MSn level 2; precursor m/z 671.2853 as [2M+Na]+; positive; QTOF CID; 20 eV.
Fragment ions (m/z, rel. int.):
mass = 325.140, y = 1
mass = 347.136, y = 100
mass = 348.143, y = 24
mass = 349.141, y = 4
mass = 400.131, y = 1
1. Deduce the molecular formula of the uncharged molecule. C19H20N2O3
2. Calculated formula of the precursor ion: C38H40N4NaO6+
